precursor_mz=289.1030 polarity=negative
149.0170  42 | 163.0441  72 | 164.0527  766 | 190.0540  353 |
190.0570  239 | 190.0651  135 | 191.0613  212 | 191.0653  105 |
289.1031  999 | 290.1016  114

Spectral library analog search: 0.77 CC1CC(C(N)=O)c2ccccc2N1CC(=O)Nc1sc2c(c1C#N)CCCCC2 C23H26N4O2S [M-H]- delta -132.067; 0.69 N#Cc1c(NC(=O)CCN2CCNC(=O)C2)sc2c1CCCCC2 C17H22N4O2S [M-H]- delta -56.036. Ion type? [M-H]-. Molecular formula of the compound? C15H18N2O2S. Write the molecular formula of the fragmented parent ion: C15H17N2O2S-. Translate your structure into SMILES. N#Cc1c(NC(=O)C2CCCO2)sc2c1CCCCC2. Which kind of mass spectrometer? Bruker timsTOF Pro 2. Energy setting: 40 eV. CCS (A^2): 172.6.
